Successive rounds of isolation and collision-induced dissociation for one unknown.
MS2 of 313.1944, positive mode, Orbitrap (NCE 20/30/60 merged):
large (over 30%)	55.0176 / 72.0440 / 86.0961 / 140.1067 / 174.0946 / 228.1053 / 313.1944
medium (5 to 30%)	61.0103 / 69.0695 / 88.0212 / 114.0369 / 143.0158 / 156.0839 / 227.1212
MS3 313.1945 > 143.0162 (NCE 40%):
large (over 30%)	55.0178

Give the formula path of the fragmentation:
C16H29N2O2S+ -(C10H22N2)-> C6H7O2S+
Adduct: [M+H]+
Formula: C16H28N2O2S
Smiles: C(CSCCC(=O)NC1CCCC1)C(=O)NC1CCCC1
